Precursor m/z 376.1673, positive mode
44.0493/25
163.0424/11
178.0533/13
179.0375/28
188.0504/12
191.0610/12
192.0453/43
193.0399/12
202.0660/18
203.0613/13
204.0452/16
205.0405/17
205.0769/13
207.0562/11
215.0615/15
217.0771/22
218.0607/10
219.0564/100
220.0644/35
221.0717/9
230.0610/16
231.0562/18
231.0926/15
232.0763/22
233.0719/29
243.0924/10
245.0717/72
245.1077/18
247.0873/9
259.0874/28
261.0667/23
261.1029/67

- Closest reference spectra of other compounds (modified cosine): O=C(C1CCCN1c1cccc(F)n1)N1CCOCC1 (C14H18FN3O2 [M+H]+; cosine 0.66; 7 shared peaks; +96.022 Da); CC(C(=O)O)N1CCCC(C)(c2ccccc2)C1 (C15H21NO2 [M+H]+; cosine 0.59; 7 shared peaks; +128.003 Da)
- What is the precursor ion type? [M+H]+
- What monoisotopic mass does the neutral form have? 375.1594
- Which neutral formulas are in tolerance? C19H22FN3O4 (+1.6 ppm), C14H26ClN7OS (-2.1 ppm), C16H26ClF4NO2 (+3.2 ppm), C13H23FN7O3P (+4.3 ppm), C13H24F3N3O6 (-4.5 ppm); 39 CHNOPSFCl formulas within 5 ppm
- Molecular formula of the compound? C19H22FN3O4
- Calculated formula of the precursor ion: C19H23FN3O4+
- MS2 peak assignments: 261.1029 C14H14FN2O2+, 245.0717 C13H10FN2O2+, 220.0644 C11H9FN2O2+, 219.0564 C11H8FN2O2+, 192.0453 C10H7FNO2+
- Identify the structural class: Organoheterocyclic compounds > Quinolines and derivatives > Quinoline carboxylic acids
- Which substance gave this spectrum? Gatifloxacin
- Annotation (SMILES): COc1c(N2CCNC(C)C2)c(F)cc2c(=O)c(C(=O)O)cn(C3CC3)c12
- MS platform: Orbitrap ID-X
- Energy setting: NCE 60%
